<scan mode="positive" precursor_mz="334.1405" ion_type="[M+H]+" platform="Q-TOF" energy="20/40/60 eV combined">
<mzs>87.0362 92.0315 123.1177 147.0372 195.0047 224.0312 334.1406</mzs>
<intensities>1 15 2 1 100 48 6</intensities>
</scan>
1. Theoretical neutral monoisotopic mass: 333.1323
2. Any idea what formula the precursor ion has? C14H22F2N3O2S+
3. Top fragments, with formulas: 195.0047 C5H5F2N2O2S+
4. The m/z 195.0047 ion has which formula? C5H5F2N2O2S+
5. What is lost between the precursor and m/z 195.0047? C9H17N
6. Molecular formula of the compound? C14H21F2N3O2S
7. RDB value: 5
8. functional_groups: sulfonamide, pyrazole
9. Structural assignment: CC(C)(C)C1=CCN(S(=O)(=O)c2cnn(CC(F)F)c2)CC1
